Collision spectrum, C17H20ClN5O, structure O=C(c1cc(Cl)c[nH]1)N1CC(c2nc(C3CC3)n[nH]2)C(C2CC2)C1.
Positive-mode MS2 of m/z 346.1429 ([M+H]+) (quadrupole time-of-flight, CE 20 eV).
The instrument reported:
- (188.119,5) <C11H14N3+>
- (190.135,3) <C11H16N3+>
- (202.135,5) <C12H16N3+>
- (216.114,9) <C12H14N3O+>
- (219.161,100) <C12H19N4+>
- (245.140,79) <C13H17N4O+>
- (346.143,73) <C17H21ClN5O+>
